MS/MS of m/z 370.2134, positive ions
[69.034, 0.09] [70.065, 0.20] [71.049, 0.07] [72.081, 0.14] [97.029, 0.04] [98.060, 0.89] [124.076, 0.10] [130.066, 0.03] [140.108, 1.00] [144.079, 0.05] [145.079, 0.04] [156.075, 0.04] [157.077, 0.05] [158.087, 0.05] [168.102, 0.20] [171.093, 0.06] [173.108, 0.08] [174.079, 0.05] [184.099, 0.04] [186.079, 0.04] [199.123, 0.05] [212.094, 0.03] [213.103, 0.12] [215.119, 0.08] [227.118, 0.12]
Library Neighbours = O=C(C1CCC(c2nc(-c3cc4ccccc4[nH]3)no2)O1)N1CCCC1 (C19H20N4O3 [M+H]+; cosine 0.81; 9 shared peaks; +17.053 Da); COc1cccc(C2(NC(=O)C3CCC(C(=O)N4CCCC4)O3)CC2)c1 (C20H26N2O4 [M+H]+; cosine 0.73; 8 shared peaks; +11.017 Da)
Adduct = [M+H]+
Candidate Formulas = C21H27N3O3 (+2.4 ppm), C15H29F2N3O5 (-3.8 ppm), C16H33FNO5P (-5.2 ppm), C14H24FN9O2 (+6.6 ppm); 44 CHNOPSFCl formulas within 10 ppm
Formula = C21H27N3O3
Groups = amide; aniline nitrogen; benzene ring; pyrrolidine
Name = rac-1-cyclopropyl-4-[(2R,5S)-5-(pyrrolidine-1-carbonyl)oxolane-2-carbonyl]-1,2,3,4-tetrahydroquinoxaline
Smiles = C1CC1N1CCN(C(=O)C2CCC(C(=O)N3CCCC3)O2)c2ccccc21
Instrument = Bruker timsTOF Pro 2
Collision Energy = 60 eV
Ccs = 190.6
